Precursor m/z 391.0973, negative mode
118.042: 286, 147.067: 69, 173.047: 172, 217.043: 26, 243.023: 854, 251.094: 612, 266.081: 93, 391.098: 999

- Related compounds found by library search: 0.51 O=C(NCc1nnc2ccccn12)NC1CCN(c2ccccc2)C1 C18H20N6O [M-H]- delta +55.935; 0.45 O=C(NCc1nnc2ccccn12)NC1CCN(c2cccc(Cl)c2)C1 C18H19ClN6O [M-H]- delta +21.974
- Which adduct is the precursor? [M-H]-
- what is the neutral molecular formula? C21H17ClN4O2
- Fragment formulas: 266.081 C14H10N4O2-; 251.094 C14H11N4O-; 243.023 C14H8ClO2-; 173.047 C8H5N4O-; 147.067 C7H7N4-; 118.042 C6H4N3-
- Structure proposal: c1(Cl)ccc(COc2ccccc2C(=O)NCc2nnc3ccccn23)cc1
- MS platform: Bruker timsTOF Pro 2
- CE: 20 eV
- Collision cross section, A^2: 190.4
